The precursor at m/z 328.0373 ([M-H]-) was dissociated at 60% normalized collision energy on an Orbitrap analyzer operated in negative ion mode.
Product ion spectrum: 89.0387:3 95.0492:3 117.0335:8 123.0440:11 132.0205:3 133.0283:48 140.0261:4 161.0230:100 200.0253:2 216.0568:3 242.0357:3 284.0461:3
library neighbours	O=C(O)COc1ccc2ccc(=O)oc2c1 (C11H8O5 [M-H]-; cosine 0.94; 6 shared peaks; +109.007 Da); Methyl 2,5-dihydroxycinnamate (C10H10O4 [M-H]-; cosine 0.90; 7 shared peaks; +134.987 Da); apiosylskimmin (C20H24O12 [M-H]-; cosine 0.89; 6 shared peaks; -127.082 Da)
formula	C17H12ClNO4
fragments	161.0230 C9H5O3-, 140.0261 C7H7ClN-, 133.0283 C8H5O2-, 117.0335 C8H5O-, 89.0387 C7H5-
groups	amide, phenol, benzene ring, aryl chloride
smiles	Cc1ccc(Cl)cc1NC(=O)c1cc2ccc(O)cc2oc1=O
